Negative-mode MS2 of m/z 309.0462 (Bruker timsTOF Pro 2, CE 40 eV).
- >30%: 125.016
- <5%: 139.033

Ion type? [M-H]-
Candidate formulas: C7H14F3N2O6P (-2.2 ppm), C14H15ClN2O2S (-2.6 ppm), C9H13Cl2FN6O (+7.4 ppm); 82 CHNOPSFCl formulas within 10 ppm
Formula: C14H15ClN2O2S
Which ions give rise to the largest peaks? 125.016 C7H6Cl-
Please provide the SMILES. s1c(CN(C)Cc2cccc(C(=O)O)c2Cl)cnc1C
